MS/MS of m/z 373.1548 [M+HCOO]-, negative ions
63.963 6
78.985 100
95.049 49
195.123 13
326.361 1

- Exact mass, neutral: 328.1569
- Based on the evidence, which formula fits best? C14H24N4O3S
- Calculated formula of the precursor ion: C15H25N4O5S-
- Give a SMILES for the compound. CCC(C)n1nc(NC(=O)NC2(C)CCS(=O)(=O)C2)cc1C
- Instrument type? Bruker timsTOF Pro 2
- CE: 40 eV
- CCS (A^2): 197.1
